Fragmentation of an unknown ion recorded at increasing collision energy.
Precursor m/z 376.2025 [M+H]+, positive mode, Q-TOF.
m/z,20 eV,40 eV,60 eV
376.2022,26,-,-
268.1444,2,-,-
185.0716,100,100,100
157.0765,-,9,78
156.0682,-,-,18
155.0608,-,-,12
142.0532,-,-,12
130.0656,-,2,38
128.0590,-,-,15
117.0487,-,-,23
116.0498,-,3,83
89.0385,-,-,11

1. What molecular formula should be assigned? C23H25N3O2
2. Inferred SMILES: c1cc(C)ccc1OC1CCN(C(=O)c2ccc(-n3ccc(C)n3)cc2)CC1
